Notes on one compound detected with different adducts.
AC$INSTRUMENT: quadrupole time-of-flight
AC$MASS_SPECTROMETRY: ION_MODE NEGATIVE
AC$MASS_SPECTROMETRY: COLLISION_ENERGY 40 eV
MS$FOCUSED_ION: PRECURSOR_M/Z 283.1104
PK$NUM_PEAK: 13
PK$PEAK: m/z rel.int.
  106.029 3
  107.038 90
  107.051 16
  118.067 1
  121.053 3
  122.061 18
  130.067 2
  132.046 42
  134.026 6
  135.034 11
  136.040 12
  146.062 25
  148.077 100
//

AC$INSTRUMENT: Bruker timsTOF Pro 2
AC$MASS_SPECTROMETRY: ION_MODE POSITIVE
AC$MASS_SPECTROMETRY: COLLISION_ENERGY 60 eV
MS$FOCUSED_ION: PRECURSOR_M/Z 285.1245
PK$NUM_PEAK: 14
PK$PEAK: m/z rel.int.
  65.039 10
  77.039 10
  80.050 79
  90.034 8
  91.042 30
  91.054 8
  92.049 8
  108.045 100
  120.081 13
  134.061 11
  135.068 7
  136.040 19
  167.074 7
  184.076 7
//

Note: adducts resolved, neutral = 284.1177 from 283.1104 as [M-H]-; 284.1172 from 285.1245 as [M+H]+.
1. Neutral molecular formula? C16H16N2O3
2. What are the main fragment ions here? from the [M+H]+ precursor, 136.040 C7H6NO2+, 120.081 C8H10N+, 108.045 C6H6NO+, 91.042 C6H5N+, 80.050 C5H6N+
3. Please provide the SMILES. Cc1ccc2c(c1)OCCN2C(=O)c1c[nH]c(=O)cc1C
